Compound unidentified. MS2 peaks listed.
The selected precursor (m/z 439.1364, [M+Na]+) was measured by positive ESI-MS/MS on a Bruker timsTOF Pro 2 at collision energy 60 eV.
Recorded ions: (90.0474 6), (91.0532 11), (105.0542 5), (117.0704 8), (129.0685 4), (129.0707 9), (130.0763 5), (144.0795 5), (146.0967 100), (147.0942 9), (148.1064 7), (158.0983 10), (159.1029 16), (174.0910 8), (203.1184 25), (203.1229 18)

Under [M+Na]+, neutral M equals 439.1364 - 22.9892 = 416.1472 Da.
Formula: C21H19F3N4O2, +2.8 ppm, RDBE 13 (one of 179 candidates at 10 ppm).
Assigned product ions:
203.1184 C12H15N2O+, loss of C9H4F3N2NaO
174.0910 C11H12NO+, loss of C10H7F3N3NaO
146.0967 C10H12N+, loss of C11H7F3N3NaO2
117.0704 C9H9+, loss of C12H10F3N4NaO2
105.0542 C5H8NNa+, loss of C16H11F3N3O2
91.0532 C7H7+, loss of C14H12F3N4NaO2
These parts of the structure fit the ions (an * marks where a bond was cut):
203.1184 *CN1CCC(C(N)=O)(c2ccccc2)C1
146.0967 *N1CCC(*)(c2ccccc2)C1
Confirmed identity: 3-phenyl-1-({3-[3-(trifluoromethyl)phenyl]-1,2,4-oxadiazol-5-yl}methyl)pyrrolidine-3-carboxamide, C21H19F3N4O2, NC(=O)C1(c2ccccc2)CCN(Cc2nc(-c3cccc(C(F)(F)F)c3)no2)C1
